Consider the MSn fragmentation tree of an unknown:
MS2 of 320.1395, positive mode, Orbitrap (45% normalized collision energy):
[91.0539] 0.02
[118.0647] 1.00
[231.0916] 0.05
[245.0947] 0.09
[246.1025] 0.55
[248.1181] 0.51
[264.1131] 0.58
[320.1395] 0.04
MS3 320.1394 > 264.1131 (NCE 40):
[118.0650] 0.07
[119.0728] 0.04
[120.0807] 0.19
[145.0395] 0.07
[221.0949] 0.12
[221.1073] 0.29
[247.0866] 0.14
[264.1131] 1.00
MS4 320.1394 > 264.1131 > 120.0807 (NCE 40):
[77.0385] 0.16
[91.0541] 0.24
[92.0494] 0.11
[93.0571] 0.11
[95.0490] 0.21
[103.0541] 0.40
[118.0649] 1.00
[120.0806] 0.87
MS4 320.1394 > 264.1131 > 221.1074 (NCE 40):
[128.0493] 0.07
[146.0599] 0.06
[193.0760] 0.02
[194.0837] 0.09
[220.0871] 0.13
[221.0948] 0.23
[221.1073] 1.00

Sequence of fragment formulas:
C19H18N3O2+ -(C3H4O)-> C16H14N3O+ -(C8H4N2O)-> C8H10N+
C19H18N3O2+ -(C3H4O)-> C16H14N3O+ -(CHNO)-> C15H13N2+
- What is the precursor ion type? [M+H]+
- Best-fit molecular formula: C19H17N3O2
- Best-matching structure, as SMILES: CCOC(=O)c1nc(N2CCc3ccccc32)c2ccccc2n1
- Proper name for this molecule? ethyl 4-(2,3-dihydro-1H-indol-1-yl)quinazoline-2-carboxylate
